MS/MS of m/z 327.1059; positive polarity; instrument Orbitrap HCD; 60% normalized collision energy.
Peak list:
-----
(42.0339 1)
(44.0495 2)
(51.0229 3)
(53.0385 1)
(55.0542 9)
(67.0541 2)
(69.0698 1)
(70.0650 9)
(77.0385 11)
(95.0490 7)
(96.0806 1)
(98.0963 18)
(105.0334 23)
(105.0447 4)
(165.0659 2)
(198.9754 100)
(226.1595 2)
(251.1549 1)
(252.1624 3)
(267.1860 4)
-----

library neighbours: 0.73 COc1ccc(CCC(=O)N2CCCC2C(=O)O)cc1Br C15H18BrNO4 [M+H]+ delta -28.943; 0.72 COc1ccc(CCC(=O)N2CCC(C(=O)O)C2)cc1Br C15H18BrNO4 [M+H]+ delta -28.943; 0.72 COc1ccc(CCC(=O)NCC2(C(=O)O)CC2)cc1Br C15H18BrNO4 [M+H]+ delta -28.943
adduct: [M+H]+
neutral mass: 326.0994
formula: C15H23BrN2O
precursor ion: C15H24BrN2O+
fragments: 198.9754 C8H8BrO+; 105.0334 C7H5O+; 98.0963 C6H12N+; 77.0385 C6H5+; 70.0650 C4H8N+
diagnostic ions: 77.0385 = phenyl
smiles: N(C)(Cc1ccc(OC)c(Br)c1)C1CCN(C)CC1
